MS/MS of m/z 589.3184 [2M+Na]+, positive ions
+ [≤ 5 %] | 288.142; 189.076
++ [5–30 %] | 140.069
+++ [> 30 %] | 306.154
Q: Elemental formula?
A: C12H21N5O3
Q: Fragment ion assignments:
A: 306.154 C12H21N5NaO3+; 140.069 C5H11NNaO2+
Q: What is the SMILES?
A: CCn1nc(C)c(CNC(=O)N2CCOCC2CO)n1
Q: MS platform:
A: Bruker timsTOF Pro 2
Q: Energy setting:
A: 60 eV
Q: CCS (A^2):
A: 234.4
